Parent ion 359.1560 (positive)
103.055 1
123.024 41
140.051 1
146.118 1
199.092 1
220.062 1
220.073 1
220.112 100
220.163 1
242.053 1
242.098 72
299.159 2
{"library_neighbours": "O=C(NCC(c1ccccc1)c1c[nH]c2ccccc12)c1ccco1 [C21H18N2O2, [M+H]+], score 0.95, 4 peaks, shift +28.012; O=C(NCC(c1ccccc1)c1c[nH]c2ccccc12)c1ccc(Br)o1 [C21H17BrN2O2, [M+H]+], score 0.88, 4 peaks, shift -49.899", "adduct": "[M+H]+", "neutral_mass": "358.1481", "formula": "C23H19FN2O", "fragments": "242.098 C15H13FNO+, 220.112 C16H14N+, 123.024 C7H4FO+", "smiles": "c1ccc2c(C(CNC(=O)c3ccccc3F)c3ccccc3)c[nH]c2c1", "instrument": "Orbitrap ID-X", "collision_energy": "20% (normalized)"}
